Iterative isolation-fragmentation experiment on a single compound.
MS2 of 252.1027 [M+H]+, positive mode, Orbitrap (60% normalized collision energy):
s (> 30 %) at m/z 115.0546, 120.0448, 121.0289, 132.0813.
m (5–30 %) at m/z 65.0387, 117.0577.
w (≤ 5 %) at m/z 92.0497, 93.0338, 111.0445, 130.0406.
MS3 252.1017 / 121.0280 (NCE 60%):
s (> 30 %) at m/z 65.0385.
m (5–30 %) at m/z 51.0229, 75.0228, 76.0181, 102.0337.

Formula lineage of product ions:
C16H14NO2+, minus C9H9N gives C7H5O2+
{"formula": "C16H13NO2", "smiles": "O1C(c2ccccc2O)=NC2c3ccccc3CC12"}
